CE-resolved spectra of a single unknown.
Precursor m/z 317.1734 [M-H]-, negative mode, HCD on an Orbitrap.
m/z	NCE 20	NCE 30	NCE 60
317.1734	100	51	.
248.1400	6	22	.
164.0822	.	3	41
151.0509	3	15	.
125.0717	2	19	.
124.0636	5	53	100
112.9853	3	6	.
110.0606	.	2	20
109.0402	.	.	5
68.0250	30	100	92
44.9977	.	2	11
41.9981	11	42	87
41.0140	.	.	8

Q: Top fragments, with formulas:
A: 248.1400 C13H18N3O2-; 164.0822 C8H10N3O-; 151.0509 C7H7N2O2-; 125.0717 C6H9N2O-; 110.0606 C6H8NO-; 68.0250 C2H2N3-; 41.9981 CNO-
Q: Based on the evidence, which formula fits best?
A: C15H22N6O2
Q: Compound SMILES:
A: CC(C)c1cc(NC(=O)N2CCC(Cn3ccnn3)CC2)no1
